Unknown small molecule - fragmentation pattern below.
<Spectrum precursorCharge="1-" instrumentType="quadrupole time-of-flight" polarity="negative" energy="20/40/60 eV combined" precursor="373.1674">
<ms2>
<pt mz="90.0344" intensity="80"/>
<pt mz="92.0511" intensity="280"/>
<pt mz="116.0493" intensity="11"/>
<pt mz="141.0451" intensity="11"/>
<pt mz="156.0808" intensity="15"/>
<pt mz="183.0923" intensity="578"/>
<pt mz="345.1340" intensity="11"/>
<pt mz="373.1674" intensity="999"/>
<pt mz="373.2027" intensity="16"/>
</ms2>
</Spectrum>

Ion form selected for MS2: [M-H]-. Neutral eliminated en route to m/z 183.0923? C10H10N2O2. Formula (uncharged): C22H22N4O2. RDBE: 14. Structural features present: amide, aniline nitrogen, benzene ring, pyrazole. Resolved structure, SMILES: CN1CCOc2ccc(NC(=O)c3cnn(-c4ccccc4)c3C3CC3)cc21.
